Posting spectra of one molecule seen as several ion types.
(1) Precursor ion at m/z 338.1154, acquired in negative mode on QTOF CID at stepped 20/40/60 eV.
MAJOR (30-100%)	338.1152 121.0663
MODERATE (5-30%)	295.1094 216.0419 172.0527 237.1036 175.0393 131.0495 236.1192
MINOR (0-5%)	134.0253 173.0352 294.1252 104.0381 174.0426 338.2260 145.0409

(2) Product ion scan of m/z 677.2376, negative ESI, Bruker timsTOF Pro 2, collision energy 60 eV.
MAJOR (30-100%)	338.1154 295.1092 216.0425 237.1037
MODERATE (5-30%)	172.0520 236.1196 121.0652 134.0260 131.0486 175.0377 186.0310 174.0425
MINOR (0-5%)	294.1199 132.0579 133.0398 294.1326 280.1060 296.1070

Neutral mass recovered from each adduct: 339.1227 from 338.1154 as [M-H]-, 339.1224 from 677.2376 as [2M-H]-.
1. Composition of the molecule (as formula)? C18H17N3O4
2. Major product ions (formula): from the [M-H]- precursor, 216.0419 C10H6N3O3-, 172.0527 C9H6N3O-, 131.0495 C9H7O-, 121.0663 C8H9O-
3. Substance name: 2-(2,5-dimethylphenoxy)-N-[3-(5-oxo-4,5-dihydro-1,2,4-oxadiazol-3-yl)phenyl]acetamide
4. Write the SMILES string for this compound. Cc1ccc(C)c(OCC(=O)Nc2cccc(-c3noc(=O)[nH]3)c2)c1
